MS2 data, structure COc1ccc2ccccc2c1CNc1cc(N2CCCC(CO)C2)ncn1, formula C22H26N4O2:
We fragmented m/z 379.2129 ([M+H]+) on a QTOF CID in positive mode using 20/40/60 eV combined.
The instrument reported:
strong (>30%): 141.0704 171.0812 221.1405 379.2132
medium (5-30%): 115.0548 143.0861 347.1874
weak (<5%): 128.0625
Collision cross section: 195.2
